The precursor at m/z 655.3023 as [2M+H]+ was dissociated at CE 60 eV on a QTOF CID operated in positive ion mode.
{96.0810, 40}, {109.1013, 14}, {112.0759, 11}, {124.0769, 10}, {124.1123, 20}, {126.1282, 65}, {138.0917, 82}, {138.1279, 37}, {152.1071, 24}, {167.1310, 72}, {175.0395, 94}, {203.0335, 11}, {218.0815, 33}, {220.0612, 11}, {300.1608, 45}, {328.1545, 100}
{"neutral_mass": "327.1471", "formula": "C19H21NO4", "fragments": "328.1545 C19H22NO4+, 175.0395 C10H7O3+, 138.0917 C8H12NO+", "rdbe": "10", "smiles": "O=C(COc1ccc2ccc(=O)oc2c1)N1CCCC(C2CC2)C1"}
